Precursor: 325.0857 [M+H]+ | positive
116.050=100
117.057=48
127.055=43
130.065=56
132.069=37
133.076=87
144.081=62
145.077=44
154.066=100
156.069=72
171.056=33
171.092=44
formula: C14H16N2O5S
precursor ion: C14H17N2O5S+
fragments: 154.066 C11H8N+; 144.081 C10H10N+; 133.076 C8H9N2+; 130.065 C9H8N+; 116.050 C8H6N+
smiles: CS(=O)(=O)N1CCc2c(NC(=O)C3CC3C(=O)O)cccc21
name: 2-[(1-methanesulfonyl-2,3-dihydro-1H-indol-4-yl)carbamoyl]cyclopropane-1-carboxylic acid
instrument: Bruker timsTOF Pro 2
collision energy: 60 eV
ccs: 179.6
